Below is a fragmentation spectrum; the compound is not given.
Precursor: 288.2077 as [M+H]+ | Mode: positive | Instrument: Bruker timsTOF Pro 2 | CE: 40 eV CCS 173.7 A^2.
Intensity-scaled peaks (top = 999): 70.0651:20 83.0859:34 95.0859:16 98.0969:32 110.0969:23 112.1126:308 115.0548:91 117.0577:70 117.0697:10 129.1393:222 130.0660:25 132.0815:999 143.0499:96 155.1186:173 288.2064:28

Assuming [M+H]+, what neutral mass results? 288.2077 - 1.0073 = 287.2004 Da.
Against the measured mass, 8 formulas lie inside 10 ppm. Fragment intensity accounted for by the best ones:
C14H26FN3O2 -1.7 ppm, 39%
C17H25N3O +2.3 ppm, 100%
C15H30NO2P -3.5 ppm, 20%
C10H22FN9 +7.7 ppm, 34%
C14H29N3OS -9.4 ppm, 39%
Note: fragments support C17H25N3O best. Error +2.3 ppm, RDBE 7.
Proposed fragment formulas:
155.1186 C8H15N2O+, loss of C9H11N
143.0499 C10H7O+, loss of C7H19N3
132.0815 C9H10N+, loss of C8H16N2O
129.1393 C7H17N2+, loss of C10H9NO
117.0577 C8H7N+, loss of C9H19N2O
115.0548 C9H7+, loss of C8H19N3O
112.1126 C7H14N+, loss of C10H12N2O
98.0969 C6H12N+, loss of C11H14N2O
83.0859 C6H11+, loss of C11H15N3O
Bond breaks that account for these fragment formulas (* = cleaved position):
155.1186 *C(=O)NCC1(C)CCCNC1
143.0499 *C(=O)C1(*)Cc2ccccc2C1
132.0815 *C1(N)Cc2ccccc2C1
129.1393 *NCC1(C)CCCNC1
Compound: CC1(CNC(=O)C2(N)Cc3ccccc3C2)CCCNC1; Formula: C17H25N3O
